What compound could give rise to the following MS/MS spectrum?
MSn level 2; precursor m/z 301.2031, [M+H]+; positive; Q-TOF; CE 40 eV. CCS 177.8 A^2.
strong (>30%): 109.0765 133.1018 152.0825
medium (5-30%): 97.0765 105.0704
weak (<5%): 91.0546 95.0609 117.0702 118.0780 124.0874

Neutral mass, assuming [M+H]+: 301.2031 - 1.0073 = 300.1958 Da.
Note: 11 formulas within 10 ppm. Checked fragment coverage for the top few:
C14H25FN4O2 -1.1 ppm, 99%
C17H24N4O +2.7 ppm, 100%
C15H29N2O2P -2.8 ppm, 68%
C10H21FN10 +7.8 ppm, 70%
C14H28N4OS -8.5 ppm, 99%
The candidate C17H24N4O wins on explained fragment intensity; error +2.7 ppm, RDBE 8.
The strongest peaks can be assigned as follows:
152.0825 C7H10N3O+, loss of C10H15N
133.1018 C10H13+, loss of C7H12N4O
109.0765 C6H9N2+, loss of C11H16N2O
105.0704 C8H9+, loss of C9H16N4O
97.0765 C5H9N2+, loss of C12H16N2O
95.0609 C5H7N2+, loss of C12H18N2O
91.0546 C7H7+, loss of C10H18N4O; benzyl/tropylium
Cleavage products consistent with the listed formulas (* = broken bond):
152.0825 *C(=O)NCc1cc(C)nn1C
133.1018 *Cc1c(C)cc(C)cc1C
109.0765 *Cc1cc(C)nn1C
97.0765 *c1cc(C)nn1C
Spectrum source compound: Cc1cc(C)c(CNC(=O)NCc2cc(C)nn2C)c(C)c1, C17H24N4O.
